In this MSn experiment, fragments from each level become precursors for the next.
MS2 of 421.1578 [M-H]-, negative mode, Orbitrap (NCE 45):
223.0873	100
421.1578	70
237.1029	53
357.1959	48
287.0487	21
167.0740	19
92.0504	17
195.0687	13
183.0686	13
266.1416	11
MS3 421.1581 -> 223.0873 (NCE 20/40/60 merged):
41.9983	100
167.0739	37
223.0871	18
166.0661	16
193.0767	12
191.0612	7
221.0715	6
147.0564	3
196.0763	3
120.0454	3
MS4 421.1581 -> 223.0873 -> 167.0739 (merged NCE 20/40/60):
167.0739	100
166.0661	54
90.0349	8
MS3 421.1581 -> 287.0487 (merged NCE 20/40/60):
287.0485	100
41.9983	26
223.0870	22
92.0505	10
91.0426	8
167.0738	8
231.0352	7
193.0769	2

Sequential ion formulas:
C24H25N2O3S- -(C10H14)-> C14H11N2O3S-
Formula	C24H26N2O3S
Smiles	CCCCN(Cc1ccccc1)C(=O)c1ccc(S(=O)(=O)Nc2ccccc2)cc1
